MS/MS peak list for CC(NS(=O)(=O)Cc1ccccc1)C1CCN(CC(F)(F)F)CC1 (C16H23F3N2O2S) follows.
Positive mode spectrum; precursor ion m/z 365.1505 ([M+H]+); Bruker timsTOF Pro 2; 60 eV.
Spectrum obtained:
91.0546 / 100%
110.0215 / 6%
112.0374 / 4%
126.0531 / 7%
138.0530 / 6%
194.1150 / 2%
Collision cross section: 171.2
